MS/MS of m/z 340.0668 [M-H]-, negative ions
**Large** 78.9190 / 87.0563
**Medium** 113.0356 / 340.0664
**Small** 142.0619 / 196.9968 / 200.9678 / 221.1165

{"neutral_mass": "341.0739", "formula": "C14H20BrN3O2", "fragments": "196.9968 C9H10Br-; 142.0619 C5H8N3O2-; 113.0356 C4H5N2O2-; 87.0563 C3H7N2O-; 78.9190 Br-", "name": "2-({[2-(3-bromophenyl)-2-methylpropyl]carbamoyl}amino)-N-methylacetamide", "smiles": "CNC(=O)CNC(=O)NCC(C)(C)c1cccc(Br)c1", "instrument": "Bruker timsTOF Pro 2", "collision_energy": "20/40/60 eV combined", "ccs": "175.8"}
